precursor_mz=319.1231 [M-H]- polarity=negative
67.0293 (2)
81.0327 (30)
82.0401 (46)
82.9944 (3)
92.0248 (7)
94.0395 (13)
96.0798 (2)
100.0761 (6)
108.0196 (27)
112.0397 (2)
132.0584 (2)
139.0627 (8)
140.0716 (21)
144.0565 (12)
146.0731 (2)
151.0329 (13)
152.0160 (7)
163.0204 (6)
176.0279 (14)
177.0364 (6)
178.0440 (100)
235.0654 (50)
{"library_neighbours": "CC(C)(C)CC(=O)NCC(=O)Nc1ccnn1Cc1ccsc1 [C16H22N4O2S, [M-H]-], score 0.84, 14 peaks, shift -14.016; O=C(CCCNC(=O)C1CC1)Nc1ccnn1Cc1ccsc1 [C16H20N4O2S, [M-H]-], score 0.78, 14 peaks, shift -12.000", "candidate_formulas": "C15H20N4O2S (-1.0 ppm), C17H21ClN2O2 (+3.8 ppm), C14H25Cl2F3 (+5.7 ppm); 47 CHNOPSFCl formulas within 10 ppm", "formula": "C15H20N4O2S", "fragments": "235.0654 C10H11N4OS-; 178.0440 C8H8N3S-; 108.0196 C4H2N3O-; 82.0401 C3H4N3-; 81.0327 C5H5O-", "smiles": "CCC(C)C(=O)NCC(=O)Nc1ccnn1Cc1ccsc1", "instrument": "Bruker timsTOF Pro 2", "collision_energy": "40 eV", "ccs": "192.6"}
